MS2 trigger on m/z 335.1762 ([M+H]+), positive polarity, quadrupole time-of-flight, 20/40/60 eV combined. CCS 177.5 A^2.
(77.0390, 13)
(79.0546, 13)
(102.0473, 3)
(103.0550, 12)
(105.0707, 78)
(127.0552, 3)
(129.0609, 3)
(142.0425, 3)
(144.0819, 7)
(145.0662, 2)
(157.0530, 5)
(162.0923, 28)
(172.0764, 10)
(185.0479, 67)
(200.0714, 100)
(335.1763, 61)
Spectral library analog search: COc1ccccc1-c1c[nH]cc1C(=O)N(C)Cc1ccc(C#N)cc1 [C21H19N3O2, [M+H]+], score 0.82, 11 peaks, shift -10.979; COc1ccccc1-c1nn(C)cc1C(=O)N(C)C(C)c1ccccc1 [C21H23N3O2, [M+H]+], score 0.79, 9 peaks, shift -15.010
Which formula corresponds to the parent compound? C21H22N2O2
MS2 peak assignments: 200.0714 C12H10NO2+; 185.0479 C11H7NO2+; 105.0707 C8H9+
Canonical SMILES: COc1ccccc1-c1c[nH]cc1C(=O)N(C)CCc1ccccc1
